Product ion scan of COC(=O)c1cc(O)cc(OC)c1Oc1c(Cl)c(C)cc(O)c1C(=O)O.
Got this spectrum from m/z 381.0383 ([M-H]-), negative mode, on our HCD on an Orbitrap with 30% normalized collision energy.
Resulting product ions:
strong (>30%): 182.985 289.998 305.021
medium (5-30%): 155.999 199.988
weak (<5%): 138.996 254.021 269.044 273.076 301.070
